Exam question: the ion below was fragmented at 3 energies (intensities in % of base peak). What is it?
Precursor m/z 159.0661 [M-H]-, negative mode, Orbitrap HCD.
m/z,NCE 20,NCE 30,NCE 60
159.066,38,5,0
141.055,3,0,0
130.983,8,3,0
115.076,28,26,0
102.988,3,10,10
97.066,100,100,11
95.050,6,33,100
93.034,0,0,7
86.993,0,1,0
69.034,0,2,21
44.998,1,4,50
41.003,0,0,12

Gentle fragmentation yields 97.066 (C6H9O-) as the main ion, while stronger fragmentation makes 95.050 (C6H7O-) the main ion.
Question: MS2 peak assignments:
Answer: 115.076 C6H11O2-; 97.066 C6H9O-; 95.050 C6H7O-; 69.034 C4H5O-; 44.998 CHO2-; 41.003 C2HO-
Question: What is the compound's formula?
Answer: C7H12O4
Question: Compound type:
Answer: Fatty acids and conjugates
Question: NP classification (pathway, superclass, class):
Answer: Fatty acids > Fatty Acids and Conjugates > Dicarboxylic acids
Question: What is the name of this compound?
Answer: pimelic acid
Question: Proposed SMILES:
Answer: O=C(O)CCCCCC(=O)O
